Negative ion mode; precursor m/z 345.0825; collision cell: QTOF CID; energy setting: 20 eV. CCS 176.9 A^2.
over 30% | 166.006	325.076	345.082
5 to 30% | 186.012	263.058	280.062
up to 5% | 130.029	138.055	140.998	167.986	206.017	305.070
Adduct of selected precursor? [M-H]-. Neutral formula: C15H17ClF2N2O3. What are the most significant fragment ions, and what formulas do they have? 325.076 C15H15ClFN2O3-; 280.062 C13H13ClN2O3-; 263.058 C13H12ClN2O2-; 166.006 C8H5ClNO-. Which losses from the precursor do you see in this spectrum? FH (hydrogen fluoride) to 325.076. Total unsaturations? 7. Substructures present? amide; lactam; benzene ring; aryl chloride. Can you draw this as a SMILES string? O=C(CC1CCCC(=O)N1)Nc1cccc(Cl)c1OCC(F)F.
